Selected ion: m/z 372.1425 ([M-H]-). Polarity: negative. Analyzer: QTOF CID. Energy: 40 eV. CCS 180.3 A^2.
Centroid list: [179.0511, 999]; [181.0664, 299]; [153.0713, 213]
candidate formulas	C16H24F5NOS (-0.3 ppm), C21H21F2NO3 (+2.2 ppm), C16H22ClF2N5O (+4.5 ppm); 81 CHNOPSFCl formulas within 10 ppm
formula	C21H21F2NO3
fragments	181.0664 C13H9O-, 153.0713 C12H9-
smiles	CN(C(=O)c1ccccc1-c1ccccc1C(=O)O)C1CCC(F)(F)CC1
